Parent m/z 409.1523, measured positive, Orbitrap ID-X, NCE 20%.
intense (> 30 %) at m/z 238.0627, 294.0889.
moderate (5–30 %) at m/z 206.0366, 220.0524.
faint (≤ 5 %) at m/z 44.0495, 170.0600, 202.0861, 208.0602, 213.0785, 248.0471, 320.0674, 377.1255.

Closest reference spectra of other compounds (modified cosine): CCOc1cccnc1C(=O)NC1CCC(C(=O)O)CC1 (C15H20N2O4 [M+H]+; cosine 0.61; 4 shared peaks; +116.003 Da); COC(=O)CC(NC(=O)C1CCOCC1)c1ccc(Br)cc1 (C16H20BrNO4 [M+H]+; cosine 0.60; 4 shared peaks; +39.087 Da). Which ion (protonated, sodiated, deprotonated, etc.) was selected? [M+H]+. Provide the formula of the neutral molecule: C20H25ClN2O5. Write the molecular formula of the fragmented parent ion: C20H26ClN2O5+. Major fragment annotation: 377.1255 C19H22ClN2O4+; 294.0889 C15H17ClNO3+; 248.0471 C13H11ClNO2+; 238.0627 C12H13ClNO2+; 220.0524 C12H11ClNO+; 206.0366 C11H9ClNO+. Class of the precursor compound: Hydropyridines. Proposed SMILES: CCOC(=O)C1=C(COCCN)NC(C)=C(C(=O)OC)C1c1ccccc1Cl. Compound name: Levamlodipine.
